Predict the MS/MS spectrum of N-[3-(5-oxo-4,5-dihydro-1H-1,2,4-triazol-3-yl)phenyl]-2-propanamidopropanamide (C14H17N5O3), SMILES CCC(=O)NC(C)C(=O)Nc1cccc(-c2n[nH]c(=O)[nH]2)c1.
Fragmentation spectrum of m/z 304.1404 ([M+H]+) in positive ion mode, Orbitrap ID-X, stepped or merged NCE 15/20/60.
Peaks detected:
44.0494 / 64%
57.0333 / 8%
92.0492 / 4%
100.0756 / 31%
107.0601 / 2%
110.0598 / 3%
118.0523 / 4%
119.0601 / 6%
128.0706 / 50%
134.0711 / 10%
135.0789 / 2%
177.0772 / 100%
248.1143 / 11%
304.1389 / 3%
